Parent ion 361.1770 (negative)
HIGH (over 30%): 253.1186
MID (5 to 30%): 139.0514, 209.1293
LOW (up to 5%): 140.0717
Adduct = [M-H]-
Neutral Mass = 362.1842
Formula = C19H26N2O5
Fragments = 253.1186 C12H17N2O4-; 209.1293 C11H17N2O2-; 140.0717 C7H10NO2-; 139.0514 C6H7N2O2-
Name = Prolylleucine
Smiles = CC(C)CC(NC(=O)C1CCCN1C(=O)OCc1ccccc1)C(=O)O
Instrument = Orbitrap ID-X
Collision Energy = NCE 20%
